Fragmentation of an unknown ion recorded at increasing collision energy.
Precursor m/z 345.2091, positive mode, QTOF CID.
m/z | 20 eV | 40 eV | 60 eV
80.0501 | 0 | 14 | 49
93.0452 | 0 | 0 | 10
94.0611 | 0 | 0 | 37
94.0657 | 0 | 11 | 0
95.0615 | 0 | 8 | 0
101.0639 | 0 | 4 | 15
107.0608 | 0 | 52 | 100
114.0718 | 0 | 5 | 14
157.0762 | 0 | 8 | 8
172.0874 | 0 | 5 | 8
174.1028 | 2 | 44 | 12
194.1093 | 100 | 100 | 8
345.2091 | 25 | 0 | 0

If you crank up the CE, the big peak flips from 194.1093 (C10H13FN3+) to 107.0608 (C6H7N2+).
Anyone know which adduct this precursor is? [M+H]+
Fragment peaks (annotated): 194.1093 C10H13FN3+; 174.1028 C10H12N3+; 114.0718 C6H9FN+; 107.0608 C6H7N2+; 101.0639 C5H8FN+
Formula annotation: C19H25FN4O
Resolved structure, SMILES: FC1CC(CN(C)Cc2ccc(CO)cc2)N(Cc2ncccn2)C1
